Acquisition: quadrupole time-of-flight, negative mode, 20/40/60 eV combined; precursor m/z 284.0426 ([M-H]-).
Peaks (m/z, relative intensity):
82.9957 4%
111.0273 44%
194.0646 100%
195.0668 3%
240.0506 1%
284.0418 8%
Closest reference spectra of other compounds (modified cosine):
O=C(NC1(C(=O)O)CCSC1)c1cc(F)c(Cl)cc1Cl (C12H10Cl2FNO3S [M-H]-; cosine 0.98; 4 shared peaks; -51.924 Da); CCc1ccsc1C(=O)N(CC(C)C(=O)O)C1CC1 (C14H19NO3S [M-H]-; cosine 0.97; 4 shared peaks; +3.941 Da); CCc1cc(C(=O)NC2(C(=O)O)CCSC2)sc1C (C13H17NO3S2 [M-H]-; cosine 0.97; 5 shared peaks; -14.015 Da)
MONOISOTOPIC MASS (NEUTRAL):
285.0493
Formulas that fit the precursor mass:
C11H15Cl2F2NO (0.0 ppm), C12H15NO3S2 (+1.9 ppm), C9H8FN5O5 (-3.8 ppm), C12H10ClF2N3O (+6.4 ppm), C10H12FN5S2 (-6.8 ppm); 36 CHNOPSFCl formulas within 10 ppm
Q: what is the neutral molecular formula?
C12H15NO3S2
Structure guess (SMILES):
CCc1ccsc1C(=O)NC1(C(=O)O)CCSC1
